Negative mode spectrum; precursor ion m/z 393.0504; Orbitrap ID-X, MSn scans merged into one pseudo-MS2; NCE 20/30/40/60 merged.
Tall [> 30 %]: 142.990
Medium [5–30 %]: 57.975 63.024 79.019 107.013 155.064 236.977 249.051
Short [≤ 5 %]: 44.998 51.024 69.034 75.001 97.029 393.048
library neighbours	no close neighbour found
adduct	[M-H]-
formula	C18H19ClN2O2S2
rdbe	10
smiles	CC1(C)CC2(CC(c3cccs3)c3cc(Cl)c(O)cc3O2)NC(=S)N1
